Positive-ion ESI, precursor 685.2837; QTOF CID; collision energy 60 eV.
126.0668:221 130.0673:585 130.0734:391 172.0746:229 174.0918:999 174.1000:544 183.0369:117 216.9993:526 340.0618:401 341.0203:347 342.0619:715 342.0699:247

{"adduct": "[2M+H]+", "formula": "C19H19FN2O3", "fragments": "174.0918 C11H12NO+, 172.0746 C11H10NO+", "groups": "amide; phenol; benzene ring; aryl fluoride", "smiles": "CC(=O)N1CC(CCC(=O)Nc2cccc(O)c2F)c2ccccc21", "name": "3-(1-acetyl-2,3-dihydro-1H-indol-3-yl)-N-(2-fluoro-3-hydroxyphenyl)propanamide"}
